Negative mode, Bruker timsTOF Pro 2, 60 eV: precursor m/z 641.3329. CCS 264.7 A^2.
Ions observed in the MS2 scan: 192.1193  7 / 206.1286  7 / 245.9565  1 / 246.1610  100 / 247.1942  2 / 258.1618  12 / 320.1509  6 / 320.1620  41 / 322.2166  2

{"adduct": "[2M-H]-", "formula": "C16H23N3O4", "smiles": "C(=O)(c1ccc(C)n1C)N1CCN(C2(C(=O)O)CCOC2)CC1"}
